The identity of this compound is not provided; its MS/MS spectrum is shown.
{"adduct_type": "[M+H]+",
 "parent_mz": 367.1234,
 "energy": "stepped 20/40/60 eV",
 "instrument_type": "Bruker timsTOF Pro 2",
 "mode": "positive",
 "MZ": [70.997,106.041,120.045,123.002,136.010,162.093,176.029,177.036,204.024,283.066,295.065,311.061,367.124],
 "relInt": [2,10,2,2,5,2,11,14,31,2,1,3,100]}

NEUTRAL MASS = 366.1150
PRECURSOR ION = C19H19N4O2S+
FRAGMENTS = 204.024 C9H6N3OS+, 176.029 C8H6N3S+, 136.010 C6H4N2S+
FORMULA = C19H18N4O2S
RDBE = 13
GROUPS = amide, benzene ring, thiazole, pyrimidine
NAME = 2-ethyl-4-[4-methyl-2-(pyrimidin-2-yl)-1,3-thiazole-5-carbonyl]-3,4-dihydro-2H-1,4-benzoxazine
SMILES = c1(-c2nc(C)c(C(=O)N3CC(CC)Oc4ccccc43)s2)ncccn1
